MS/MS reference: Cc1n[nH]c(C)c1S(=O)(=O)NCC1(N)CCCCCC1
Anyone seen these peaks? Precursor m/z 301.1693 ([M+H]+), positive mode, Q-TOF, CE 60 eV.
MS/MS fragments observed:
strong (>30%): 67.0542 [C5H7+] 81.0702 [C6H9+] 95.0606 [C5H7N2+] 96.0683 [C5H8N2+] 97.0763 [C5H9N2+] 109.1013 [C8H13+] 111.0560 159.0227
Collision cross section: 172.7
